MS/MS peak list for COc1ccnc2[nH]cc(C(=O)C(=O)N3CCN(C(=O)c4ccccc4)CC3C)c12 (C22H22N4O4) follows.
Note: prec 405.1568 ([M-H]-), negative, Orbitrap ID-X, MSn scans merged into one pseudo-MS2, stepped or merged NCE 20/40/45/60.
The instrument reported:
mz        Rel. Int. ion
405.1552  100       C22H21N4O4-
132.0328  47        C7H4N2O-
160.0277  46        C8H4N2O2-
177.0304  41
159.0199  31        C8H3N2O2-
285.0984  27        C14H13N4O3-
131.0250  17        C7H3N2O-
241.1090  11        C13H13N4O-
